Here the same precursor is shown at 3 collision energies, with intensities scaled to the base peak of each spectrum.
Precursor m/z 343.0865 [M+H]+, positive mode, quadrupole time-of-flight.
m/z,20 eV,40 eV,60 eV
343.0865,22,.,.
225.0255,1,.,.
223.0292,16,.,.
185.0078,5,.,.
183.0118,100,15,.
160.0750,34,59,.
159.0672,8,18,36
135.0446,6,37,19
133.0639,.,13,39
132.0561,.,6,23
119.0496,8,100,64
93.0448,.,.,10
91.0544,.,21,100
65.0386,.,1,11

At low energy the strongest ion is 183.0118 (C8H7O3S+), but at high energy 91.0544 (C7H7+) outgrows it.
- Main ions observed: 183.0118 C8H7O3S+, 159.0672 C8H7N4+, 119.0496 C8H7O+, 93.0448 C5H5N2+, 91.0544 C7H7+, 65.0386 C5H5+
- what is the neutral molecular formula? C16H14N4O3S
- Annotated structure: O=S(=O)(Nc1cccnc1-n1cccn1)c1ccc2c(c1)CCO2
- What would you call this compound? N-[2-(1H-pyrazol-1-yl)pyridin-3-yl]-2,3-dihydro-1-benzofuran-5-sulfonamide
